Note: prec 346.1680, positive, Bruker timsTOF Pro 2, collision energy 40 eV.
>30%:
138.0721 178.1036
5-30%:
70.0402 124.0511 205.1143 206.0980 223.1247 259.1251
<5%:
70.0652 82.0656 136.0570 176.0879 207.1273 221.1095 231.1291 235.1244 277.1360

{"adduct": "[M+H]+", "formula": "C17H20FN5O2", "smiles": "C1CCC(NC(=O)CCn2cncn2)C(=O)N1c1cc(C)ccc1F"}
